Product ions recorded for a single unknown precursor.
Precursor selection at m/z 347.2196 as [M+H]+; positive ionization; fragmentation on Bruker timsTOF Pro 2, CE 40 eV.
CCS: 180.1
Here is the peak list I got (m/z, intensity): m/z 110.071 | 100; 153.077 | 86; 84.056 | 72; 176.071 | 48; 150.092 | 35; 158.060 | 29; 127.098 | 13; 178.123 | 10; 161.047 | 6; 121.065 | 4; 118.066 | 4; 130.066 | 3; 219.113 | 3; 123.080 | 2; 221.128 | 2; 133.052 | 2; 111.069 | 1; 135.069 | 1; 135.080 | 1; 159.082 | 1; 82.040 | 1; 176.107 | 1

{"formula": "C17H26N6O2", "groups": "methoxy; tertiary amine; urea; benzene ring", "name": "1-[2-(dimethylamino)-2-(3-methoxyphenyl)ethyl]-3-[1-(4-methyl-4H-1,2,4-triazol-3-yl)ethyl]urea", "smiles": "COc1cccc(C(CNC(=O)NC(C)c2nncn2C)N(C)C)c1"}
